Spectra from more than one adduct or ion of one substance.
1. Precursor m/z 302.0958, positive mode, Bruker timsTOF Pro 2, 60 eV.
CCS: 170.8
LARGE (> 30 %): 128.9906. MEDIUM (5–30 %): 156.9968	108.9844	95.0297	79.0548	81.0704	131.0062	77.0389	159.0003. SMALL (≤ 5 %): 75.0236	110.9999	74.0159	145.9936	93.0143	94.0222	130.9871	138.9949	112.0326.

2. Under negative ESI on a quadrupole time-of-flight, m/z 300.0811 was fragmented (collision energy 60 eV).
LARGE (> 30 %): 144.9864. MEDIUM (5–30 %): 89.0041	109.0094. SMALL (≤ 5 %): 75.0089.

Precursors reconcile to 301.0885 from 302.0958 as [M+H]+, 301.0884 from 300.0811 as [M-H]-.
Formula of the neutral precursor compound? C14H17ClFNO3. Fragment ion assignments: from the [M-H]- precursor, 144.9864 C6H3ClFO-; 109.0094 C6H2FO-. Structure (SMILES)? CC(CO)(NC(=O)COc1ccc(Cl)c(F)c1)C1CC1.
